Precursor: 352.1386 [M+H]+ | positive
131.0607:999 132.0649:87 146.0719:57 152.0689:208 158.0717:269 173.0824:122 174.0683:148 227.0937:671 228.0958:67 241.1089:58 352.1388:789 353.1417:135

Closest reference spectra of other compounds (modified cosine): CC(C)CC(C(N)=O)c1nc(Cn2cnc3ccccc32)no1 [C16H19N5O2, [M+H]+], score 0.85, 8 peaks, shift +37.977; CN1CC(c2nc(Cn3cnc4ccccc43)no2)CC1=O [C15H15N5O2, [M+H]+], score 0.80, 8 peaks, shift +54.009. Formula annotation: C16H16F3N5O. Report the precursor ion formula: C16H17F3N5O+. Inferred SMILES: FC(F)(F)CN1CCC(c2nc(Cn3cnc4ccccc43)no2)C1. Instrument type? Bruker timsTOF Pro 2. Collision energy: 40 eV. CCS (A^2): 172.8.
